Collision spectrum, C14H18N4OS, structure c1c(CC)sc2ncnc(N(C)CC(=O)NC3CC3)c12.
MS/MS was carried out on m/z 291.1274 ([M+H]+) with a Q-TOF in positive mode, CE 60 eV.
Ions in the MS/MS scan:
strong (>30%): 150.025 [C7H6N2S+] 163.033 [C8H7N2S+] 164.039 [C8H8N2S+] 177.036 192.060 [C9H10N3S+]
medium (5-30%): 109.011 122.006 131.061 132.063 136.022 137.023 138.033 148.010 [C7H4N2S+] 149.017 [C7H5N2S+] 158.072 165.045 176.028 [C8H6N3S+] 179.052 191.051 194.062
CCS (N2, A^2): 169.4
